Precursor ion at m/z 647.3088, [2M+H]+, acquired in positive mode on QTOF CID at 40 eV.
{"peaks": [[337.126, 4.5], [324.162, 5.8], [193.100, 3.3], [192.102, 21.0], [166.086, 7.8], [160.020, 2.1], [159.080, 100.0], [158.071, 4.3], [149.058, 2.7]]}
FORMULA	C20H21NO3
SMILES	COc1cccc(CC(=O)NC(C)c2oc3ccccc3c2C)c1
